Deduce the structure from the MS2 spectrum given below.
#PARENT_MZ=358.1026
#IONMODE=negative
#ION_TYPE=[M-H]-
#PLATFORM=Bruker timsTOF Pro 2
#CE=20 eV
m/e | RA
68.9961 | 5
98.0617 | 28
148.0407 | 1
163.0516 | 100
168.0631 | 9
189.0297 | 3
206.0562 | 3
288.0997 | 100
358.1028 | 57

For [M-H]- the neutral molecule weighs 358.1026 + 1.0073 = 359.1099.
93 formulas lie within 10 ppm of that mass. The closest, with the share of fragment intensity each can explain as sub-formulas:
C10H14FN9O5 -0.9 ppm, 98%
C15H16F3N3O4 +1.6 ppm, 100%
C13H18F5N3OS +2.2 ppm, 100%
C13H13N9O4 +2.3 ppm, 98%
C13H21F3NO5P -3.0 ppm, 99%
Peak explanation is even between C15H16F3N3O4 and C13H18F5N3OS. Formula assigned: C15H16F3N3O4 (+1.6 ppm, RDBE 8).
Main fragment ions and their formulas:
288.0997 C14H14N3O4-, loss of CHF3
206.0562 C9H8N3O3-, loss of C6H7F3O
189.0297 C9H5N2O3-, loss of C6H10F3NO
163.0516 C8H7N2O2-, loss of C7H8F3NO2
98.0617 C5H8NO-, loss of C10H7F3N2O3
68.9961 CF3-, loss of C14H15N3O4
The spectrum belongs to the C15H16F3N3O4 compound Cc1occc1-c1cc(NC(=O)N2CCC(O)(C(F)(F)F)CC2)no1.
